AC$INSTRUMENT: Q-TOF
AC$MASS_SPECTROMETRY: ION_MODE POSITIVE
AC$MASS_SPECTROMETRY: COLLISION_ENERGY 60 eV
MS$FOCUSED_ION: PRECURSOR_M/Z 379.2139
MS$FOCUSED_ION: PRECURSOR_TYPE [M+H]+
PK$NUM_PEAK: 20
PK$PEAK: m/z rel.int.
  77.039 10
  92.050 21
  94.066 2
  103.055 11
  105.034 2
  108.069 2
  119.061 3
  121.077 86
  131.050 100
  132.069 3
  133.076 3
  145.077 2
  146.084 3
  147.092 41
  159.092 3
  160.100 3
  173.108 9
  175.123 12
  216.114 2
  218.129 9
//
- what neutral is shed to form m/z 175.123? C11H12N2O2
- Predicted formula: C22H26N4O2
- From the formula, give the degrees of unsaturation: 12
- Structure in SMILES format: Cc1ccc(N2CCC(NC(=O)N(C)Cc3cc4ccccc4o3)CC2)nc1
